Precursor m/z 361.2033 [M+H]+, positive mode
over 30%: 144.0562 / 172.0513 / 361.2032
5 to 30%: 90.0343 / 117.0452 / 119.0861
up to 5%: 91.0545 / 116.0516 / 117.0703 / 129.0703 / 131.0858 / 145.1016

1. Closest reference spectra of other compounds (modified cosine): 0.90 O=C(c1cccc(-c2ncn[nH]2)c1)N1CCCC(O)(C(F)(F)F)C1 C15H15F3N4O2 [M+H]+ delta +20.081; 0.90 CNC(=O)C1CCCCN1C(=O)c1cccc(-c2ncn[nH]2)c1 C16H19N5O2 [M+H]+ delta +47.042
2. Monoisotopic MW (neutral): 360.1950
3. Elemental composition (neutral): C22H24N4O
4. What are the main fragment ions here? 172.0513 C9H6N3O+; 145.1016 C11H13+; 144.0562 C8H6N3+; 119.0861 C9H11+; 116.0516 C8H6N+; 90.0343 C6H4N+
5. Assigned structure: CCc1ccc(C2CCN(C(=O)c3ccc(-c4ncn[nH]4)cc3)CC2)cc1
6. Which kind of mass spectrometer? Bruker timsTOF Pro 2
7. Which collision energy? stepped 20/40/60 eV
8. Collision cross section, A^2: 200.7
